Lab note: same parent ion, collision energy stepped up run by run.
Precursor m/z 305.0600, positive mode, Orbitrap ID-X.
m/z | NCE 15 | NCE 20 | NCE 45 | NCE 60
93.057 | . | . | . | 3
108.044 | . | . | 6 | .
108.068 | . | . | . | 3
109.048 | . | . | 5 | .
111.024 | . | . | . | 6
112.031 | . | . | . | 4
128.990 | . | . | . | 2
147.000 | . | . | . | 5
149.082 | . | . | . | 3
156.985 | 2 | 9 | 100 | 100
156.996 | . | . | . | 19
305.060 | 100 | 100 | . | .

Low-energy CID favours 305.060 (C14H11ClFN4O+), whereas high-energy CID favours 156.985 (C7H3ClFO+).
Adduct	[M+H]+
Fragments	156.985 C7H3ClFO+
Formula	C14H10ClFN4O
Smiles	Cc1ccn2c(NC(=O)c3cc(F)ccc3Cl)nnc2c1
